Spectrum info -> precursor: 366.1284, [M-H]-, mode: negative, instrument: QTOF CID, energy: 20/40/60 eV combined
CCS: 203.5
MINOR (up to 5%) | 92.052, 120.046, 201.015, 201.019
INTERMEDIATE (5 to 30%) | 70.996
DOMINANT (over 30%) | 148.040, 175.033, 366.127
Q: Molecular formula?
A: C20H21N3O2S
Q: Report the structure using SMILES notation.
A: CCCOc1ccc(NC(=O)Cc2csc(-c3cccnc3)n2)c(C)c1
